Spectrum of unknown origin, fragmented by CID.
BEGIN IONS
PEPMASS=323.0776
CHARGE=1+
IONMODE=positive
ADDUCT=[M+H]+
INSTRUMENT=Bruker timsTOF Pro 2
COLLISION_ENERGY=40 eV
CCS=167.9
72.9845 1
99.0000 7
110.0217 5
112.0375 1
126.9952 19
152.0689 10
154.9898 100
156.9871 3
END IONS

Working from [M+H]+: M = 323.0776 - 1.0073 = 322.0703 Da.
Mass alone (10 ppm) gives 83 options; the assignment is C13H14ClF3N2O2, error +2.3 ppm, RDBE 6.
Assign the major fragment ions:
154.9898 C7H4ClO2+, loss of C6H11F3N2
152.0689 C6H9F3N+, loss of C7H6ClNO2
110.0217 C3H3F3N+, loss of C10H12ClNO2
This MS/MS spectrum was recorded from O=C(NC1CCN(CC(F)(F)F)C1)c1cc(O)ccc1Cl, which has the formula C13H14ClF3N2O2.
